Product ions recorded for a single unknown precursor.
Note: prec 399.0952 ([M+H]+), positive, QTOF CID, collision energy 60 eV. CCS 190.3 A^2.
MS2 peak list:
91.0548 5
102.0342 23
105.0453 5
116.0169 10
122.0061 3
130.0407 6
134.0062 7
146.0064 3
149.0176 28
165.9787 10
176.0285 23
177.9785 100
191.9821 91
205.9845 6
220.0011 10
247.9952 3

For [M+H]+ the neutral molecule weighs 399.0952 - 1.0073 = 398.0879.
Searched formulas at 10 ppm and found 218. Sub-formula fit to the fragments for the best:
C12H15F4N6O3P 0.0 ppm, 96%
C16H19FN4O3S2 -0.8 ppm, 100%
C10H20FN8O2PS2 +1.7 ppm, 97%
C19H18N4O2S2 +2.0 ppm, 100%
Result: C19H18N4O2S2 (+2.0 ppm, RDBE 13). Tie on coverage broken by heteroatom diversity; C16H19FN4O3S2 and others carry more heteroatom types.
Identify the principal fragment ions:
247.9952 C10H6N3OS2+, loss of C9H13NO
220.0011 C9H6N3S2+, loss of C10H13NO2
205.9845 C8H4N3S2+, loss of C11H15NO2
176.0285 C8H6N3S+, loss of C11H13NO2S
116.0169 C4H6NOS+, loss of C15H13N3OS
91.0548 C7H7+, loss of C12H12N4O2S2
Pretty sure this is Cc1cccc(OCCNC(=O)CSc2nnc3sc4ccccc4n23)c1 - formula checks out as C19H18N4O2S2.
A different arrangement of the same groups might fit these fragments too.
